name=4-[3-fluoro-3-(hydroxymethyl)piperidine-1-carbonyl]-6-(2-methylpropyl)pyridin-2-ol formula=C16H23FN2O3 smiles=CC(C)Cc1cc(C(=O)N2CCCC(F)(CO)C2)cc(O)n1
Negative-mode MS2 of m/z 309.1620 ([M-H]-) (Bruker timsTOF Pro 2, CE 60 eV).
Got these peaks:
107.037 15
108.046 41
122.098 100
134.060 12
149.085 14
150.092 33
201.102 6
205.097 6
